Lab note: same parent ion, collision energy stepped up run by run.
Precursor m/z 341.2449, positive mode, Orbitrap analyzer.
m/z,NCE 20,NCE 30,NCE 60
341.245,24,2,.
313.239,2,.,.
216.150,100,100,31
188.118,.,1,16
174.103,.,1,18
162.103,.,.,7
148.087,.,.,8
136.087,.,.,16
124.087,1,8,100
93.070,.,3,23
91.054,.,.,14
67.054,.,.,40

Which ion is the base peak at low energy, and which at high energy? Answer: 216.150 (C13H18N3+) and 124.087 (C6H10N3+), respectively.
Adduct: [M+H]+
Fragments: 216.150 C13H18N3+; 188.118 C11H14N3+; 174.103 C10H12N3+; 136.087 C7H10N3+; 124.087 C6H10N3+; 93.070 C7H9+; 91.054 C7H7+; 67.054 C5H7+
Formula: C19H28N6
Smiles: Cc1cc(C)nc(N2C3CCC2CC(n2cc(C(C)(C)C)nn2)C3)n1
